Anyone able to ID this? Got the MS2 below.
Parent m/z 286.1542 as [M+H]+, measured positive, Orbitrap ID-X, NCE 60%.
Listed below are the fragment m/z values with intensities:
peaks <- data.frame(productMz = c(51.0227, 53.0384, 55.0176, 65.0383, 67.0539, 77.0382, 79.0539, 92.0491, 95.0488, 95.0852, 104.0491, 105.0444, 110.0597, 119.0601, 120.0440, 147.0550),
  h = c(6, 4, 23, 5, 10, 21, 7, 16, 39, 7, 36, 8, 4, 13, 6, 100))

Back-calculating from [M+H]+, 286.1542 - 1.0073 yields a neutral mass of 285.1469 Da.
Of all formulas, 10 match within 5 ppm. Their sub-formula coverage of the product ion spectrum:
C11H20ClN7 +0.2 ppm, 76%
C9H16FN9O +2.6 ppm, 100%
C16H19N3O2 -2.8 ppm, 100%
Candidate C16H19N3O2 preferred (-2.8 ppm, RDBE 9); candidates such as C9H16FN9O achieve the same coverage only with more heteroatom kinds.
Key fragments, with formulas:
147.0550 C8H7N2O+, loss of C8H13NO
119.0601 C7H7N2+, loss of C9H13NO2
104.0491 C7H6N+, loss of C9H14N2O2
95.0488 C6H7O+, loss of C10H13N3O
92.0491 C6H6N+, loss of C10H14N2O2
77.0382 C6H5+, loss of C10H15N3O2; phenyl
55.0176 C3H3O+, loss of C13H17N3O
Rough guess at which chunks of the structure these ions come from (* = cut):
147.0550 *Cc1ccc2c(N)noc2c1
The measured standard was N-[(3-amino-1,2-benzoxazol-6-yl)methyl]spiro[2.4]heptane-1-carboxamide (C16H19N3O2), SMILES Nc1noc2cc(CNC(=O)C3CC34CCCC4)ccc12.
